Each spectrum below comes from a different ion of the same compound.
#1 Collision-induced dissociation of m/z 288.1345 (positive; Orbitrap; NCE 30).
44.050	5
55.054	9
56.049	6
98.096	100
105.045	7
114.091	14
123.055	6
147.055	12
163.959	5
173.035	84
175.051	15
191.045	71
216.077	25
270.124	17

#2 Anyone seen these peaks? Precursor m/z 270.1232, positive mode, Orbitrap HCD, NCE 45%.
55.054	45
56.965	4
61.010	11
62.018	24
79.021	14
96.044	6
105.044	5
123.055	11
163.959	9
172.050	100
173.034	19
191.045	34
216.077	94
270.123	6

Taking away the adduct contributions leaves 287.1272 from 288.1345 as [M+H]+; 287.1265 from 270.1232 as [M+H-H2O]+.
Q: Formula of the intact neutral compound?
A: C15H17N3O3
Q: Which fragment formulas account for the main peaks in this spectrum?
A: from the [M+H]+ precursor, 270.124 C15H16N3O2+, 216.077 C11H10N3O2+, 175.051 C9H7N2O2+, 173.035 C9H5N2O2+, 98.096 C6H12N+
Q: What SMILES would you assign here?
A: O=C(c1cnc2ccccn2c1=O)N(CCO)C1CCC1
